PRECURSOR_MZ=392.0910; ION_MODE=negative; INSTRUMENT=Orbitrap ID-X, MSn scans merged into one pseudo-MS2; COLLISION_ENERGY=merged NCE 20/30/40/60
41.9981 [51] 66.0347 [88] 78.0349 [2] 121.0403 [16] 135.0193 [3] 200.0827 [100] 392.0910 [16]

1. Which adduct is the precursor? [M-H]-
2. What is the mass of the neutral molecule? 393.0993
3. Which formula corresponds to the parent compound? C20H16ClN5O2
4. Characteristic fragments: 41.9981 = cyanate
5. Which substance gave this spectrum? 1-{[5-(4-CHLOROPHENYL)-1,2,4-OXADIAZOL-3-YL]METHYL}-N-[(PYRIDIN-3-YL)METHYL]-1H-PYRROLE-2-CARBOXAMIDE
6. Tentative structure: O=C(NCc1cccnc1)c1cccn1Cc1noc(-c2ccc(Cl)cc2)n1
